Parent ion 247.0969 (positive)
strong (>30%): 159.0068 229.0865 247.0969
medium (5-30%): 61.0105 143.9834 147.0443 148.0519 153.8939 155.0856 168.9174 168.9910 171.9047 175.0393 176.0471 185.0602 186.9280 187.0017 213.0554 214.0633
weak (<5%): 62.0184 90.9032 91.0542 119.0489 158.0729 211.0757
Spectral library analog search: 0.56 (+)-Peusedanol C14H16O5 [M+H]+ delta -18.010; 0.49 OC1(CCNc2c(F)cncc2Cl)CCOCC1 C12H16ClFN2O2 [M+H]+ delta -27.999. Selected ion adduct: [M+H]+. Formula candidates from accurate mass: C14H14O4 (+1.7 ppm), C9H17F3O2S (-2.1 ppm), C11H15FO5 (-3.0 ppm), C7H11F5N4 (-3.1 ppm); 8 CHNOPSFCl formulas within 5 ppm. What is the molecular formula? C14H14O4. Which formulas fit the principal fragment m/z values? 229.0865 C14H13O3+, 214.0633 C13H10O3+, 213.0554 C13H9O3+, 176.0471 C10H8O3+, 175.0393 C10H7O3+. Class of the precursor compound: Phenylpropanoids and polyketides > Coumarins and derivatives > Pyranocoumarins. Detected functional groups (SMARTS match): alcohol, benzene ring. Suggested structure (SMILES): CC1(C)Oc2cc3oc(=O)ccc3cc2CC1O. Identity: Decursinol. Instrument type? Orbitrap ID-X. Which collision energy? merged NCE 20/45/60.
